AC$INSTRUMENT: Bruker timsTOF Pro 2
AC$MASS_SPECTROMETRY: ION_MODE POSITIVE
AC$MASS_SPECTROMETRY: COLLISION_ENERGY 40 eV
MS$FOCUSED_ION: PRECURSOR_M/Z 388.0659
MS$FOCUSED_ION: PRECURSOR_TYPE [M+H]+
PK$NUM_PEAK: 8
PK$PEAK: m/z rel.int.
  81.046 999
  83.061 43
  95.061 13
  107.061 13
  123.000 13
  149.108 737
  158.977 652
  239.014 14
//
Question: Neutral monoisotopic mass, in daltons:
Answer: 387.0575
Question: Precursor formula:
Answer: C16H20Cl2N3O2S+
Question: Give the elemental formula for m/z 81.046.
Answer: C4H5N2+
Question: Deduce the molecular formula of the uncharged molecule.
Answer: C16H19Cl2N3O2S
Question: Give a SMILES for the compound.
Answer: O=S(=O)(Cc1c(Cl)cccc1Cl)NCc1ccn(C2CCCC2)n1
